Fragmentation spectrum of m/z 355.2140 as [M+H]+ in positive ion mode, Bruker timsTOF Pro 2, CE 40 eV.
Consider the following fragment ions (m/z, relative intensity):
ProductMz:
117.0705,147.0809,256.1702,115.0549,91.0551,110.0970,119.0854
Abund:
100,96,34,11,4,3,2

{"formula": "C20H26N4O2", "smiles": "Cn1c(C2C(C3CC3)CCN2Cc2cccc3c2CCOC3)n[nH]c1=O"}
